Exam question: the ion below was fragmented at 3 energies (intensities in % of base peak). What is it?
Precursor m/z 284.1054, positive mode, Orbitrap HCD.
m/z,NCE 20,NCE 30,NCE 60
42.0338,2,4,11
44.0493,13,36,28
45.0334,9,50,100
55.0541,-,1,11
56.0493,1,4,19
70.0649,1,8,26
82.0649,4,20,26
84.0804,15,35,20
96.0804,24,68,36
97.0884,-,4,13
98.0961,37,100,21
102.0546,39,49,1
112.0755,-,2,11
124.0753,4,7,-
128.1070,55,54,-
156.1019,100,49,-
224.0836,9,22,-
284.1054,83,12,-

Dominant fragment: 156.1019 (C8H14NO2+) at low energy, 45.0334 (C2H5O+) at high energy.
Adduct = [M+H]+
Fragments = 224.0836 C12H15ClNO+, 156.1019 C8H14NO2+, 128.1070 C7H14NO+, 112.0755 C6H10NO+, 102.0546 C4H8NO2+, 98.0961 C6H12N+, 97.0884 C6H11N+, 96.0804 C6H10N+
Formula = C14H18ClNO3
Smiles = COCC(=O)N1CCC(Oc2ccccc2Cl)CC1
